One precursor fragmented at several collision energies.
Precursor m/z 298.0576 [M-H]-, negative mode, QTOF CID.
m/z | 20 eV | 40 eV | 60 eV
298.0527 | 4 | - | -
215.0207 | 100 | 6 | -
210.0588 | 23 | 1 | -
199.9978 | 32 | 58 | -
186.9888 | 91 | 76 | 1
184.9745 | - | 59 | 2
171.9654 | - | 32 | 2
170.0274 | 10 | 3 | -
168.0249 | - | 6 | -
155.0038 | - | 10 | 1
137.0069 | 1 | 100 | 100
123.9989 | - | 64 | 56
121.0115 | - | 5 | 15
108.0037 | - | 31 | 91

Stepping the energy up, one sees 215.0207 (C9H11O2S2-) lose its lead to 137.0069 (C7H5OS-).
1. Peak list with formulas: 215.0207 C9H11O2S2-; 199.9978 C8H8O2S2-; 186.9888 C7H7O2S2-; 184.9745 C7H5O2S2-; 171.9654 C6H4O2S2-; 137.0069 C7H5OS-; 123.9989 C6H4OS-; 121.0115 C7H5S-
2. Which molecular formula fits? C13H17NO3S2
3. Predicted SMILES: C=CCNC(=O)C(C)Sc1ccc(S(C)(=O)=O)cc1
